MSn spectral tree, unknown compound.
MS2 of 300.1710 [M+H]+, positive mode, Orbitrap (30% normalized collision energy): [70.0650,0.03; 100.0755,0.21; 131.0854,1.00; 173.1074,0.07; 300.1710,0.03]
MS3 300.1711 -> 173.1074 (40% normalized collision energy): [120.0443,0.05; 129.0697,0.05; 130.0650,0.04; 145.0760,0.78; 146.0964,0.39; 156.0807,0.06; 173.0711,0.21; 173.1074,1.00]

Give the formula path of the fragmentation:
C17H22N3O2+ -(C6H9NO2)-> C11H13N2+
Formula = C17H21N3O2
Smiles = CN1CCOC(c2nc(Cc3ccc4c(c3)CCC4)no2)C1
